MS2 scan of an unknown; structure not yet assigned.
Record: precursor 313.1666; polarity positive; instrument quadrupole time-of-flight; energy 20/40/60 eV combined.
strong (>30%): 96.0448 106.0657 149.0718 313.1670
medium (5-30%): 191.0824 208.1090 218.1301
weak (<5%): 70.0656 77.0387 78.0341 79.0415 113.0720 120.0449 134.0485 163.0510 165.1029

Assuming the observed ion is [M+H]+, M is 313.1666 - 1.0073 = 312.1593 Da.
Within 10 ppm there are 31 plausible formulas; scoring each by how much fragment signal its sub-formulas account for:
C14H21FN4O3 -1.4 ppm, 100%
C17H20N4O2 +2.2 ppm, 100%
C15H25N2O3P -3.1 ppm, 100%
Equal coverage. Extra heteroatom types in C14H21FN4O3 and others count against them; C17H20N4O2 stands (+2.2 ppm, RDBE 10).
Product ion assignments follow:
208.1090 C10H14N3O2+, loss of C7H7N
191.0824 C10H11N2O2+, loss of C7H10N2
149.0718 C8H9N2O+, loss of C9H12N2O
106.0657 C7H8N+, loss of C10H13N3O2
96.0448 C5H6NO+, loss of C12H15N3O
Cleavage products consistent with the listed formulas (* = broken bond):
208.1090 *NC(=O)N1CCC(Oc2cccnc2)C1
191.0824 *C(=O)N1CCC(Oc2cccnc2)C1
149.0718 *C(=O)NC(C)c1cccnc1
106.0657 *C(C)c1cccnc1
Spectrum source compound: CC(NC(=O)N1CCC(Oc2cccnc2)C1)c1cccnc1, C17H20N4O2.
